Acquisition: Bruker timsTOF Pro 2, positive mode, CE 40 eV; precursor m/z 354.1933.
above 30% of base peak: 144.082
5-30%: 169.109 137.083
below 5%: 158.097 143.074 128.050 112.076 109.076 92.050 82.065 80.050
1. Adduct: [M+H]+
2. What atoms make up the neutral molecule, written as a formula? C19H23N5O2
3. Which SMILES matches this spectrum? c1cccc2c(CCC(=O)N3CC(OC)C(c4c[nH]nn4)C3)cn(C)c12
